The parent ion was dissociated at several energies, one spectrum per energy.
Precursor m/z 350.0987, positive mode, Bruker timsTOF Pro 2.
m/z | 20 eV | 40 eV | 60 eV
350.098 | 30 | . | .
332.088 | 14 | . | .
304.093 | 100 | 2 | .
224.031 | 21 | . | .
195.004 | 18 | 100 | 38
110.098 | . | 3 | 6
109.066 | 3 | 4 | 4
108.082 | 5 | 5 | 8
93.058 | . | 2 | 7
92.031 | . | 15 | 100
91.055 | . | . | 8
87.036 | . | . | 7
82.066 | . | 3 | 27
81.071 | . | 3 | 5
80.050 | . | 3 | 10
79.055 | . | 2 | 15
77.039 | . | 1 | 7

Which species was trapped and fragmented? [M+H]+. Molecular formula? C13H17F2N3O4S. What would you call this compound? 6-{[1-(2,2-difluoroethyl)-1H-pyrazol-4-yl]sulfonyl}-6-azaspiro[2.5]octane-1-carboxylic acid. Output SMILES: C(F)(F)Cn1cc(S(=O)(=O)N2CCC3(CC2)CC3C(=O)O)cn1.
